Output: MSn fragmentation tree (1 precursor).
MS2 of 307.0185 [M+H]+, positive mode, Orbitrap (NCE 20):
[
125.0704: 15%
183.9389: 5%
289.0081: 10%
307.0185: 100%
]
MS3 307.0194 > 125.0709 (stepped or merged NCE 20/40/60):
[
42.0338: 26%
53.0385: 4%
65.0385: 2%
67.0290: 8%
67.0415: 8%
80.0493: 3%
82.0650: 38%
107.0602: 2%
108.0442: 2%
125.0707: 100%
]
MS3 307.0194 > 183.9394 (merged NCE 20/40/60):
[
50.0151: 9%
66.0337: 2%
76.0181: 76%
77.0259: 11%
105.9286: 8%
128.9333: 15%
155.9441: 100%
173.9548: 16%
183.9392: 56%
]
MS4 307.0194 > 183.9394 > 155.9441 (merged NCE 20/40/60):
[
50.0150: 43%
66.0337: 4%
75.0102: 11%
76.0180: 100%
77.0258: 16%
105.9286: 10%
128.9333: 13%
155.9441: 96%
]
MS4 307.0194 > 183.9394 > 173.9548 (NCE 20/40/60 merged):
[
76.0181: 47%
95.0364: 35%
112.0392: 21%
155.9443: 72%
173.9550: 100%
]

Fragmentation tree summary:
C12H12BrN4O+ -(C6H9N3)-> C6H3BrNO+ -(CO)-> C5H3BrN+
Question: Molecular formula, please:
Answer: C12H11BrN4O
Question: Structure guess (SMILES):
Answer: Cc1cc(C)nc(NC(=O)c2cncc(Br)c2)n1
